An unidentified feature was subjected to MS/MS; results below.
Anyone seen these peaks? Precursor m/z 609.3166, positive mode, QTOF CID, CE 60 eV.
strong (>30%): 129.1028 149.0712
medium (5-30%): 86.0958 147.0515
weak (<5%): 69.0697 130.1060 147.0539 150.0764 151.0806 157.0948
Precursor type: [2M+H]+
Give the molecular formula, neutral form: C15H20N4O3
Compute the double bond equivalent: 8
Predicted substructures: amide; urea; benzene ring
Molecular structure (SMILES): CCC(C)C(NC(N)=O)C(=O)Nc1ccc2oc(C)nc2c1
